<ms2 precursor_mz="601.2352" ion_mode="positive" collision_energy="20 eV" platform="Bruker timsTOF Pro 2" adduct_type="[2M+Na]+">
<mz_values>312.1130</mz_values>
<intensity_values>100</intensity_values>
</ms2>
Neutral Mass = 289.1227
Formula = C15H16FN3O2
